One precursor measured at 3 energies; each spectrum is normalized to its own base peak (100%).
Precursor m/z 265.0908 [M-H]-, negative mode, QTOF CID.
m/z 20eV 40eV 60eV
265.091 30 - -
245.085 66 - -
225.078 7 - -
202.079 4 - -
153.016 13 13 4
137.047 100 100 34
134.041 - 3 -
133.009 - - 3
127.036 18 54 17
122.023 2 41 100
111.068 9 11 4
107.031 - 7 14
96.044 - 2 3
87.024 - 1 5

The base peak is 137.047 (C5H5N4O-) when the collision energy is low and 122.023 (C4H2N4O-) when it is high.
1. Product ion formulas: 245.085 C12H10FN4O-, 153.016 C8H3F2O-, 137.047 C5H5N4O-, 127.036 C7H5F2-, 122.023 C4H2N4O-, 111.068 C4H7N4-, 107.031 C7H4F-
2. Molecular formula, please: C12H12F2N4O
3. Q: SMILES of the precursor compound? CCc1n[nH]c(NC(=O)Cc2cccc(F)c2F)n1
